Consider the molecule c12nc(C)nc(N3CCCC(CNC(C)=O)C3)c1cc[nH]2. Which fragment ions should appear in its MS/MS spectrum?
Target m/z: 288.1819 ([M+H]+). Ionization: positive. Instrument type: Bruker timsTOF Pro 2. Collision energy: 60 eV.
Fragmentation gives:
201.1150 84
187.0988 85
175.0988 219
173.0830 105
161.0839 294
160.0877 52
149.0827 71
147.0796 52
146.0727 52
134.0722 78
132.0565 999
120.0565 53
108.0570 69
107.0615 77
107.0490 80
105.0458 163
92.0377 107
91.0302 74
